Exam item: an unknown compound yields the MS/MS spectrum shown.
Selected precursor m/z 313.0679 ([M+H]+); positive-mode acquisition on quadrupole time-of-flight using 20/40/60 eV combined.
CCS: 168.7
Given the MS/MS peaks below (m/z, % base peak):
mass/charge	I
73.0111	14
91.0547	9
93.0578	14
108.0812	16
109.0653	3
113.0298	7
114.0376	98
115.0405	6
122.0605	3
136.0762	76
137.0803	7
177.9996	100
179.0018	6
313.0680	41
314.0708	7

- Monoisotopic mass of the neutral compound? 312.0602
- Which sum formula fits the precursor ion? C13H17N2O3S2+
- Which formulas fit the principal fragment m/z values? 177.9996 C5H8NO2S2+; 136.0762 C8H10NO+; 114.0376 C5H8NS+; 108.0812 C7H10N+; 93.0578 C6H7N+
- Can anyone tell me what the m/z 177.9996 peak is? C5H8NO2S2+
- Mass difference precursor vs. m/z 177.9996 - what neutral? C8H9NO
- Which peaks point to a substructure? 91.0547 = benzyl/tropylium
- What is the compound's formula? C13H16N2O3S2
- What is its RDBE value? 7
- What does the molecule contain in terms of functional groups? phenol; aniline nitrogen; sulfonamide; benzene ring; thiazole
- Structure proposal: CCc1ccc(O)c(NS(=O)(=O)c2sc(C)nc2C)c1
- Library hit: N-(5-ethyl-2-hydroxyphenyl)-2,4-dimethyl-1,3-thiazole-5-sulfonamide
